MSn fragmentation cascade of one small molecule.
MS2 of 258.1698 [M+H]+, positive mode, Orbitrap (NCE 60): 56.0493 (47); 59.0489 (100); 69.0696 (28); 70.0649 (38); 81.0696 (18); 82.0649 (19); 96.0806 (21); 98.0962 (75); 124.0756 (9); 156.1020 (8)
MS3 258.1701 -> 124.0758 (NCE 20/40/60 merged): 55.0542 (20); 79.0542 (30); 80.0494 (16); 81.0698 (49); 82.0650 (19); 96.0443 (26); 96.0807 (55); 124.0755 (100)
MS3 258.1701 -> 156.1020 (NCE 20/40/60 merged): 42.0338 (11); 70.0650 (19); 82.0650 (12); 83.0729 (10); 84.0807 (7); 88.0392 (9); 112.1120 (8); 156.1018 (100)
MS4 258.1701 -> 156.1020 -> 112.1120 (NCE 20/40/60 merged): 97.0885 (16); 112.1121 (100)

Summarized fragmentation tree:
C13H24NO4+ -(C6H14O3)-> C7H10NO+
C13H24NO4+ -(C5H10O2)-> C8H14NO2+ -(CO2)-> C7H14N+
1. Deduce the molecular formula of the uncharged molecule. C13H23NO4
2. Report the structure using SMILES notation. CCC(C(=O)OC)C(=O)N1CCC(C)C(OC)C1
